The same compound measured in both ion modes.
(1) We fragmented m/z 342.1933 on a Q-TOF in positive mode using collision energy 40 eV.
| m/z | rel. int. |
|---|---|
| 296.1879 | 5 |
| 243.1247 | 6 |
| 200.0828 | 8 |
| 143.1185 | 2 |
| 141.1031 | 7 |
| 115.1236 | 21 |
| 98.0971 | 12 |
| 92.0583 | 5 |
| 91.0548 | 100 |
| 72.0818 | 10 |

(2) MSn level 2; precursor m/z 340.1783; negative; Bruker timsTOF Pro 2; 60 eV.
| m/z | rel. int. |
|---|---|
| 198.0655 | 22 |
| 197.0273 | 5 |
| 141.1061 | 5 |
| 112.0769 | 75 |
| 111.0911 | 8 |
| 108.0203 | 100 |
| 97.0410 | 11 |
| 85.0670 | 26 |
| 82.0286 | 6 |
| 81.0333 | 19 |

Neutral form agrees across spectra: 341.1860 from 342.1933 as [M+H]+; 341.1856 from 340.1783 as [M-H]-.
Which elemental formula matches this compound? C18H23N5O2. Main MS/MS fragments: from the [M-H]- precursor, 112.0769 C6H10NO-, 108.0203 C4H2N3O-, 97.0410 C4H5N2O-, 85.0670 C5H9O-, 81.0333 C5H5O-. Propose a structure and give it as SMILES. CC(C)C1C(=O)NCCN1C(=O)Nc1ccn(Cc2ccccc2)n1.
